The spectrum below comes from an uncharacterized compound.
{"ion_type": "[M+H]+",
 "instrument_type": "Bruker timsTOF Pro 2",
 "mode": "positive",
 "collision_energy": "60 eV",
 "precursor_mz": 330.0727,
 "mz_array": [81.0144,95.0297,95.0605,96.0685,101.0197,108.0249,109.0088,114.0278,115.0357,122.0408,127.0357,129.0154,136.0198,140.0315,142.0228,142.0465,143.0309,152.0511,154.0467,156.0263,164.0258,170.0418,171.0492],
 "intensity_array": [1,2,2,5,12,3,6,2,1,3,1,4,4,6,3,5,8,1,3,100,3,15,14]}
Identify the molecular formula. C13H13F2N3O3S. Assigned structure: Cc1nc(S(=O)(=O)N2CCOc3c(F)ccc(F)c32)cn1C.
